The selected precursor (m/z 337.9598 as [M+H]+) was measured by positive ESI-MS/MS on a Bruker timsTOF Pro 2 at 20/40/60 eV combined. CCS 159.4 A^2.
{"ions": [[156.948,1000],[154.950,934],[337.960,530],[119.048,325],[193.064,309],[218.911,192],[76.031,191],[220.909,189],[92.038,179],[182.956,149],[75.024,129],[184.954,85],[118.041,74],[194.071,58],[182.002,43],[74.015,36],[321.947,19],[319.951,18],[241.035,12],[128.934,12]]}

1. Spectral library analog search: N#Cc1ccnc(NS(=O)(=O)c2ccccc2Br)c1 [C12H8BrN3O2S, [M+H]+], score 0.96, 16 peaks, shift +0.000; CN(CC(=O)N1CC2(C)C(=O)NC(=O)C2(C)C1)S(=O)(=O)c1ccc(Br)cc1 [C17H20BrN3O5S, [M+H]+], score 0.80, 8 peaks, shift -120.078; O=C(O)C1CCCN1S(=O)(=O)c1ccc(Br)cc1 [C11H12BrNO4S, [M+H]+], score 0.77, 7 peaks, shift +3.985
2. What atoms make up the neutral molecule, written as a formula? C12H8BrN3O2S
3. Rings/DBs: 10
4. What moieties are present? nitrile; sulfonamide; benzene ring; pyridine; aryl bromide
5. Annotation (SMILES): N#Cc1cccnc1NS(=O)(=O)c1ccccc1Br
